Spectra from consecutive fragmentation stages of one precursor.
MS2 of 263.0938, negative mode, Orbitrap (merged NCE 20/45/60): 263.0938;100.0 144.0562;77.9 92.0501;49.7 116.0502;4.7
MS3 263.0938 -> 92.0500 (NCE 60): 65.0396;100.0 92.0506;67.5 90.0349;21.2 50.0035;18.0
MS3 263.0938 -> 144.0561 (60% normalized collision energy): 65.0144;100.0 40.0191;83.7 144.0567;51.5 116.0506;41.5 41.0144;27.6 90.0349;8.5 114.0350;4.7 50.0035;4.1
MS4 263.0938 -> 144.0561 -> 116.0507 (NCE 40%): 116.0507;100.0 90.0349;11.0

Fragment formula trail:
C15H11N4O- -(C9H5N3O)-> C6H6N-
C15H11N4O- -(C7H5NO)-> C8H6N3- -(N2)-> C8H6N-
ADDUCT	[M-H]-
FORMULA	C15H12N4O
SMILES	O=C(Nc1ccccc1)c1cn[nH]c1-c1ccccn1
